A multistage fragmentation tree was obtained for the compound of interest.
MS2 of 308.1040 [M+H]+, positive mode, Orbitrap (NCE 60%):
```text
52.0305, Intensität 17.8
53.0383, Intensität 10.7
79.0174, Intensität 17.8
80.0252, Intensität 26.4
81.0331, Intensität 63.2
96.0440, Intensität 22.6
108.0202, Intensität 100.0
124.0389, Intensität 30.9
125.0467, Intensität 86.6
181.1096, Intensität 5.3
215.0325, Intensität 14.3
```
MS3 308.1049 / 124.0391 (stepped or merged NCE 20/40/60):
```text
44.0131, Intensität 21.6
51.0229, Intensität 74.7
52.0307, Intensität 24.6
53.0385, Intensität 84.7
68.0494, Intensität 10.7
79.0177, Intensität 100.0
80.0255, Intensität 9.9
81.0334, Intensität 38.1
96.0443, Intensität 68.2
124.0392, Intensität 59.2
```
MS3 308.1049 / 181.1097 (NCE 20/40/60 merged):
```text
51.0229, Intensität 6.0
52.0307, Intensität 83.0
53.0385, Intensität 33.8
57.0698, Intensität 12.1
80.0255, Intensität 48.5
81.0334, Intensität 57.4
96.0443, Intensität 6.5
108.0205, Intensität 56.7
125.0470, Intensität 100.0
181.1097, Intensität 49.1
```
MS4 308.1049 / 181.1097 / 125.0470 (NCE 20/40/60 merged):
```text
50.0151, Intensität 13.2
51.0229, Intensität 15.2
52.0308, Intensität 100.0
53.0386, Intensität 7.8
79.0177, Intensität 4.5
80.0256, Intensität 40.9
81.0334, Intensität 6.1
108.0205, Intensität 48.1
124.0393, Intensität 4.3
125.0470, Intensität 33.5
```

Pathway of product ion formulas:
C16H19ClNO3+, minus C10H13ClO gives C6H6NO2+
C16H19ClNO3+, minus C6H4ClO gives C10H15NO2+, minus C4H8 gives C6H7NO2+
What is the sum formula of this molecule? C16H18ClNO3. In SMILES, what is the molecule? CCC(C)NC(=O)c1ccc(COc2ccc(Cl)cc2)o1.
